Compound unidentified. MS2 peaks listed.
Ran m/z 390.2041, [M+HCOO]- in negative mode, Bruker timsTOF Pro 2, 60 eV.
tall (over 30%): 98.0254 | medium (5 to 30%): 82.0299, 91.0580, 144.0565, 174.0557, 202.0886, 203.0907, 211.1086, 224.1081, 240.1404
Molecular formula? C19H27N3O3. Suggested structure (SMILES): Cc1ccccc1CNC(=O)C1CC(=O)N(CCN2CCOCC2)C1. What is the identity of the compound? N-[(2-methylphenyl)methyl]-1-[2-(morpholin-4-yl)ethyl]-5-oxopyrrolidine-3-carboxamide.
